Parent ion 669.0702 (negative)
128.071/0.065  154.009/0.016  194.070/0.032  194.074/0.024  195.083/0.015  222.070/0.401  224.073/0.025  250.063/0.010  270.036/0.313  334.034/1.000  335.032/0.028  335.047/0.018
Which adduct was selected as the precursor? [2M-H]-
Predicted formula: C13H15ClFNO4S
Compound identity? (3R)-1-[(2-chloro-6-fluorophenyl)methanesulfonyl]piperidine-3-carboxylic acid
Putative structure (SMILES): N1(S(=O)(=O)Cc2c(F)cccc2Cl)CCCC(C(=O)O)C1
Instrument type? Bruker timsTOF Pro 2
CE: stepped 20/40/60 eV
Collision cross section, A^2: 228.2
